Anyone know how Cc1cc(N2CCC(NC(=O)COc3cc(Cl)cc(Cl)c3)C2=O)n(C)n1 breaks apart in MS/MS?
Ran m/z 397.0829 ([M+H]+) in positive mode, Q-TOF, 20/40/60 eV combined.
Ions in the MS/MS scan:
Product m/z | abundance | label
:-: | :-: | :-:
397.0845 | 999 | C17H19Cl2N4O3+
193.1091 | 272 | C9H13N4O+
178.0983 | 43 | C9H12N3O+
150.1037 | 64 | 
138.0669 | 41 | C6H8N3O+
136.0875 | 33 | C7H10N3+
124.0875 | 333 | C6H10N3+
CCS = 198.5
